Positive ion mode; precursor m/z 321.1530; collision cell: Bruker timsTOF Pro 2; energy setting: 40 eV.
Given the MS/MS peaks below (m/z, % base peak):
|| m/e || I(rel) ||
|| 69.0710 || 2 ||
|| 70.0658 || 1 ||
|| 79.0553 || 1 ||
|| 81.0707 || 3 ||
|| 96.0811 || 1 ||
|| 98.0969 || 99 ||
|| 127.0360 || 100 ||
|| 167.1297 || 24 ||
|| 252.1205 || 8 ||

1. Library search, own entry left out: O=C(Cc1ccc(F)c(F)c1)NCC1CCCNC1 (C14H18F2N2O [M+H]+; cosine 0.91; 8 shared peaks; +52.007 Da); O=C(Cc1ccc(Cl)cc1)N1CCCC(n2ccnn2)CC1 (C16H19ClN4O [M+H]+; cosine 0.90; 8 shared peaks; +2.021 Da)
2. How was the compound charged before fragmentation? [M+H]+
3. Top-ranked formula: C16H18F2N4O
4. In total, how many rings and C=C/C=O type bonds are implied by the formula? 9
5. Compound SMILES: O=C(Cc1c(F)cccc1F)N1CCCC(Cn2cncn2)C1
